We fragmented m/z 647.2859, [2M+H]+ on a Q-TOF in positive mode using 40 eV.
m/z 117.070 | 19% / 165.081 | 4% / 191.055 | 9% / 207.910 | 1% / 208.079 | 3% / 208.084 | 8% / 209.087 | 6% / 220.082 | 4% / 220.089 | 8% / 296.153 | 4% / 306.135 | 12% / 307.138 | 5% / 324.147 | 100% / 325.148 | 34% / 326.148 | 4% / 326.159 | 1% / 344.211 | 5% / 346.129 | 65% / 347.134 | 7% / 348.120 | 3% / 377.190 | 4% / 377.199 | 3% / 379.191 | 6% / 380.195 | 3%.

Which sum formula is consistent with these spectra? C17H17N5O2
Resolved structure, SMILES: O=C(NC1CC1c1ccccc1)c1nc2ncc(CCO)cn2n1
